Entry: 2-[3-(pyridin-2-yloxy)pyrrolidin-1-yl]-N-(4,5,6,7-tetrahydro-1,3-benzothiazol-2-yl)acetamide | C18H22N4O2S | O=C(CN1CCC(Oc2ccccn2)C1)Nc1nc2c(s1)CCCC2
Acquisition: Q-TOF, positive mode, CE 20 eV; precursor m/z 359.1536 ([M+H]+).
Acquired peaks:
82.066:6[C5H8N+] 110.061:6[C6H8NO+] 177.103:5[C10H13N2O+] 224.086:11[C10H14N3OS+] 264.117:87[C13H18N3OS+] 359.154:100[C18H23N4O2S+]
CCS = 187.0
